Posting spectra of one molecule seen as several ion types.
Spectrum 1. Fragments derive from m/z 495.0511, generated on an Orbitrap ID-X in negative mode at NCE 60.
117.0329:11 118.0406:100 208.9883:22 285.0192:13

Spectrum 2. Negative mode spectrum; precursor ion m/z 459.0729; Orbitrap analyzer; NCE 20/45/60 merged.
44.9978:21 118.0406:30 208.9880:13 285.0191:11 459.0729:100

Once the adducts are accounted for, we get 460.0817 from 495.0511 as [M+Cl]-; 460.0802 from 459.0729 as [M-H]-.
{"formula": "C21H15F3N4O3S", "fragments": "from the [M-H]- precursor, 118.0406 C6H4N3-", "class": "Trifluoromethylbenzenes", "smiles": "O=S(=O)(c1ccc(CNC(=O)c2cnc3[nH]ncc3c2)cc1)c1cccc(C(F)(F)F)c1"}
